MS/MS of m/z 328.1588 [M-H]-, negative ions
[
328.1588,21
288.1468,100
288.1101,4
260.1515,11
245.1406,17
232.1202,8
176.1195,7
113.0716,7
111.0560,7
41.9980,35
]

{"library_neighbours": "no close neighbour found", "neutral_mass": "329.1663", "formula": "C14H21F2N5O2", "rdbe": "6", "smiles": "CC(C)Cn1ncc(NC(=O)N2CCNC(=O)C2C)c1C(F)F", "instrument": "Orbitrap ID-X", "collision_energy": "30% (normalized)"}
